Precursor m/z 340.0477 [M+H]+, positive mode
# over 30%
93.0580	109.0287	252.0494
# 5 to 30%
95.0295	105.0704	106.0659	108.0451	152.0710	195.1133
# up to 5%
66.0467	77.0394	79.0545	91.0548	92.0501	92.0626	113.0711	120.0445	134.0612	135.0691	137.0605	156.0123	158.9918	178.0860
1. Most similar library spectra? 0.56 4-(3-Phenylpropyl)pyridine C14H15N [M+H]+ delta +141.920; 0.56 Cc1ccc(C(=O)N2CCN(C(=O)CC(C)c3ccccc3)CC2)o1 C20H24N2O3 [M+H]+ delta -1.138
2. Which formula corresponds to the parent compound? C15H14FNO3S2
3. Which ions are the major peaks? 252.0494 C12H11FNO2S+, 95.0295 C6H4F+
4. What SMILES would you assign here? c1(S(=O)(=O)c2ccc(NC(=O)CSC)cc2)ccc(F)cc1
5. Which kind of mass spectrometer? Bruker timsTOF Pro 2
6. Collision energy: 40 eV
7. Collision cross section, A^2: 185.2
